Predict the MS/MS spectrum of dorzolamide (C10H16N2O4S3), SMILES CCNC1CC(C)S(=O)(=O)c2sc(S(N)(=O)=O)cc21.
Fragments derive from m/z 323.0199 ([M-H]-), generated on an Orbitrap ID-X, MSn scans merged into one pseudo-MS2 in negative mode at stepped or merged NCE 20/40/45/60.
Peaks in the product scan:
63.962 5
77.965 94
80.980 8
95.991 5
124.994 2
126.002 3
154.033 7
195.095 2
217.010 3
244.046 20
323.019 100
